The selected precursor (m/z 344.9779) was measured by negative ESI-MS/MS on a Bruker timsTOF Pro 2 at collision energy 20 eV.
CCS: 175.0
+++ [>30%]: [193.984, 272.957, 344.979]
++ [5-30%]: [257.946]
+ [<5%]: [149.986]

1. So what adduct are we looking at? [M-H]-
2. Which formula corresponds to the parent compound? C12H11ClN2O4S2
3. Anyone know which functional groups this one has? carboxylic acid; sulfonamide; benzene ring; thiazole; aryl chloride
4. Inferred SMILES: CC(NS(=O)(=O)c1csc(-c2ccc(Cl)cc2)n1)C(=O)O
